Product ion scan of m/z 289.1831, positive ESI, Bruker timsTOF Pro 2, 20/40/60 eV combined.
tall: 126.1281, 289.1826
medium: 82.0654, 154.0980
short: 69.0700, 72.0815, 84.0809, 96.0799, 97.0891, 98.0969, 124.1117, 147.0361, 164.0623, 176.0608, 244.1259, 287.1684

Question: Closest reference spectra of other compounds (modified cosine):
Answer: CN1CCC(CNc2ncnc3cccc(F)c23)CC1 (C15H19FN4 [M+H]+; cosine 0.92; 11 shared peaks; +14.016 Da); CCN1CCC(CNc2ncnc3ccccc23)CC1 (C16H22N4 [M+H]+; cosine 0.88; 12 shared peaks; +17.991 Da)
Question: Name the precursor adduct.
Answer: [M+H]+
Question: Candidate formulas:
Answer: C16H21FN4 (+2.8 ppm), C10H23F3N4O2 (-5.2 ppm), C11H24N6OS (+9.0 ppm); 8 CHNOPSFCl formulas within 10 ppm
Question: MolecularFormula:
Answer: C16H21FN4
Question: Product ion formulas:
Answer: 244.1259 C14H15FN3+; 164.0623 C8H7FN3+; 126.1281 C8H16N+; 98.0969 C6H12N+; 82.0654 C5H8N+
Question: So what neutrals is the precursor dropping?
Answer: C2H7N (dimethylamine or ethylamine) to 244.1259
Question: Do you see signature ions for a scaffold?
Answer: 84.0809 = tetrahydropyridinium (piperidine type)
Question: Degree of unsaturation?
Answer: 8
Question: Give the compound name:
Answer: N-[(1-ethylpiperidin-4-yl)methyl]-5-fluoroquinazolin-4-amine
Question: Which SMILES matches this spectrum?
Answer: CCN1CCC(CNc2ncnc3cccc(F)c23)CC1
